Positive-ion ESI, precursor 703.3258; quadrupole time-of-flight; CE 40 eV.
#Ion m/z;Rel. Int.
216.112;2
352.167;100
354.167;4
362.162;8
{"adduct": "[2M+H]+", "formula": "C20H21N3O3", "groups": "amide; phenol; methoxy; benzene ring; pyridine", "smiles": "COc1cc(CN(C(=O)Cc2c[nH]c3ncccc23)C2CC2)ccc1O"}
